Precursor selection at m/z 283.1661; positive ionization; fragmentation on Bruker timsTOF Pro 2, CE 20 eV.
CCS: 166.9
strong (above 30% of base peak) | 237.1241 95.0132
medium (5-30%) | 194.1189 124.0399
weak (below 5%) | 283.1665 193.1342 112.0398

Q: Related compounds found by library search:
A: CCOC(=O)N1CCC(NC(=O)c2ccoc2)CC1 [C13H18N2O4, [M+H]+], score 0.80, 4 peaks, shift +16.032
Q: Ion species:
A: [M+H]+
Q: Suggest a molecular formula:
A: C14H22N2O4
Q: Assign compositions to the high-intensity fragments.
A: 237.1241 C12H17N2O3+; 194.1189 C11H16NO2+; 124.0399 C6H6NO2+; 112.0398 C5H6NO2+; 95.0132 C5H3O2+
Q: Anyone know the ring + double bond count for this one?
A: 5
Q: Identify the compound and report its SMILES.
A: CCOC(=O)NC(CNC(=O)c1ccco1)CC(C)C
Q: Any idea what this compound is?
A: ethyl N-{1-[(furan-2-yl)formamido]-4-methylpentan-2-yl}carbamate
